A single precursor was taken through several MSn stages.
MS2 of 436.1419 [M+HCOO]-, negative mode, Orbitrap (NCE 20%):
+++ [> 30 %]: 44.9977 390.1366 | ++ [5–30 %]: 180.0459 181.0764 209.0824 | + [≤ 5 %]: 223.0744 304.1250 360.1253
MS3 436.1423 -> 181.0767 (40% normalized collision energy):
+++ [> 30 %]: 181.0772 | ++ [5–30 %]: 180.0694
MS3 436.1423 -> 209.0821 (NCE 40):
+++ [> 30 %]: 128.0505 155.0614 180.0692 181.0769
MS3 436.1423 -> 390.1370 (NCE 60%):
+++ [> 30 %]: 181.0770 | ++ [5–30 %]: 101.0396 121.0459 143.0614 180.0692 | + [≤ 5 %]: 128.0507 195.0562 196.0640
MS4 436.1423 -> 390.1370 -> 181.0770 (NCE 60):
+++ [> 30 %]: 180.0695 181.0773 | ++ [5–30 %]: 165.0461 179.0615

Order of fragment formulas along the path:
C22H19FN5O4- -(CH2O2)-> C21H17FN5O2-
FORMULA	C21H18FN5O2
SMILES	Cc1c(C(=O)NC(CO)c2ccc(F)cc2)nnn1-c1cccc2cnccc12
